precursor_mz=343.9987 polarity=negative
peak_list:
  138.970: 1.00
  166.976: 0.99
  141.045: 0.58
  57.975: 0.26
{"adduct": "[M+Cl]-", "neutral_mass": "309.0296", "candidate_formulas": "C12H6F3N5S (-1.0 ppm), C11H9Cl2N7 (-1.1 ppm), C8H12ClN5O4S (-1.8 ppm), C15H8N3O3P (-3.3 ppm); 39 CHNOPSFCl formulas within 5 ppm", "formula": "C12H6F3N5S", "precursor_ion": "C12H6ClF3N5S-", "smiles": "[nH]1cc(-c2nn3c(C(F)(F)F)nnc3s2)c2ccccc12", "instrument": "Orbitrap ID-X", "collision_energy": "NCE 60%"}
